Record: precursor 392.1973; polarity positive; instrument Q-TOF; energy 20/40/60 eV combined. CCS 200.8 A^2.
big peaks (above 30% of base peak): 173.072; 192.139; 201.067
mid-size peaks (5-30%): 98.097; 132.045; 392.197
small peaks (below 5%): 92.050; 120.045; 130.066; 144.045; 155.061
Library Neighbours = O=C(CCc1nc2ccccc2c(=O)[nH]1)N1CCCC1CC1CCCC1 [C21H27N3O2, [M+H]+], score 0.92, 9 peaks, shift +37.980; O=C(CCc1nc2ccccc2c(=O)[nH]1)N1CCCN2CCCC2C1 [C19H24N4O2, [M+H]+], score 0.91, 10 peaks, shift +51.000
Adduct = [M+H]+
Candidate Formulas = C23H25N3O3 (+1.1 ppm), C13H23F2N9O3 (+2.1 ppm), C18H31F2N3S2 (-7.0 ppm), C19H29N5S2 (+9.2 ppm); 80 CHNOPSFCl formulas within 10 ppm
Formula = C23H25N3O3
Precursor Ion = C23H26N3O3+
Smiles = C(=O)(CCc1nc2ccccc2c(=O)[nH]1)N1CCC(COc2ccccc2)CC1
Name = 2-{3-oxo-3-[4-(phenoxymethyl)piperidin-1-yl]propyl}-3,4-dihydroquinazolin-4-one
